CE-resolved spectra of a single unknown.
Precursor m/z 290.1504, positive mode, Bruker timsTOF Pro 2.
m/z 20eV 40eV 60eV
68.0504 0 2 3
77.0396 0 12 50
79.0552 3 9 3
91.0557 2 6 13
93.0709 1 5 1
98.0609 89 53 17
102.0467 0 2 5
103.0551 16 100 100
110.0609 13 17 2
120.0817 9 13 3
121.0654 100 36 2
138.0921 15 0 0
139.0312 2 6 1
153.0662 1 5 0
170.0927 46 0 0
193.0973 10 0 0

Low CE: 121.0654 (C8H9O+) most intense. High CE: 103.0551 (C8H7+) most intense.
{"adduct": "[M+H]+", "fragments": "170.0927 C7H12N3O2+, 138.0921 C8H12NO+, 121.0654 C8H9O+, 120.0817 C8H10N+, 110.0609 C6H8NO+, 103.0551 C8H7+, 98.0609 C5H8NO+, 91.0557 C7H7+", "formula": "C15H19N3O3", "smiles": "Cc1noc(C)c1CNC(=O)NC(CO)c1ccccc1"}
